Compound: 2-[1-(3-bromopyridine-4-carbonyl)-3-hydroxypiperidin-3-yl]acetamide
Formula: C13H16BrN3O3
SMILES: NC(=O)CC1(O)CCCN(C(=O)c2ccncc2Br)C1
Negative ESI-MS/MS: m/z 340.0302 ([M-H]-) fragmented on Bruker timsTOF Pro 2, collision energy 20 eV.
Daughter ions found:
78.9199 <63> Br-; 201.0668 <24> C11H9N2O2-; 280.9937 <100> C11H10BrN2O2-
